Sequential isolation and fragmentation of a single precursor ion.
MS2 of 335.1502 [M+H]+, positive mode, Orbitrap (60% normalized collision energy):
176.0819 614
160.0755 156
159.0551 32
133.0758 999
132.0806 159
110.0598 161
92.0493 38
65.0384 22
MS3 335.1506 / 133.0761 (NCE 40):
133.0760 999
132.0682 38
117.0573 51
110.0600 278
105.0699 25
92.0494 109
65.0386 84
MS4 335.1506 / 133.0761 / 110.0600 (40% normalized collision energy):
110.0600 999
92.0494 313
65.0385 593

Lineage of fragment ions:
C19H19N4O2+, minus C11H10N2O2 gives C8H9N2+
Candidate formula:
C19H18N4O2
Structure, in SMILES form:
Cc1ccc2ncc(C(=O)NC(C)c3ccc4c(c3)CC(=O)N4)n2c1
